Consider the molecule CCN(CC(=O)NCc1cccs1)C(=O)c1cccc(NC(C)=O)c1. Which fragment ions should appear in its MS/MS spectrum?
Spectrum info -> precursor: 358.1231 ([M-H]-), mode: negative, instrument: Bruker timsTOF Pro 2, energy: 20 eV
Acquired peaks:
358.124 (100, C18H20N3O3S-), 316.113 (82, C16H18N3O2S-), 273.070 (4, C14H13N2O2S-), 245.093 (8, C13H13N2O3-), 223.055 (13, C10H11N2O2S-), 219.115 (26, C12H15N2O2-), 205.099 (3, C11H13N2O2-), 203.084 (11, C11H11N2O2-), 194.016 (5, C8H6N2O2S-), 190.074 (4, C10H10N2O2-), 177.103 (7, C10H13N2O-), 134.061 (2, C8H8NO-)
Ion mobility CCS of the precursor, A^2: 182.6
